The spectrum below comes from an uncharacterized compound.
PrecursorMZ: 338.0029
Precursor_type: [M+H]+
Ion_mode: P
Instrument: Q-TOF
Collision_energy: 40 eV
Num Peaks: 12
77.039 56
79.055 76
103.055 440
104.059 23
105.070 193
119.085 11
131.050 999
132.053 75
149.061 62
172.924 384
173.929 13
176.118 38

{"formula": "C14H12BrNO4", "smiles": "O=C(O)c1ccc(CCNC(=O)c2ccc(Br)o2)cc1", "name": "4-{2-[(5-bromofuran-2-yl)formamido]ethyl}benzoic acid"}
